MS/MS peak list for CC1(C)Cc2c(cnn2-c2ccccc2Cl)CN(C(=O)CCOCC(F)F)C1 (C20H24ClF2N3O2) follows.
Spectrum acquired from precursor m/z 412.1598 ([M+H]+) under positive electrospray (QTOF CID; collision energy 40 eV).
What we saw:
95.0305 17 C3H5F2O+
170.0844 51
205.0533 88 C11H10ClN2+
233.0843 38 C13H14ClN2+
276.1263 58 C15H19ClN3+
412.1605 100 C20H25ClF2N3O2+
Collision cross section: 185.7
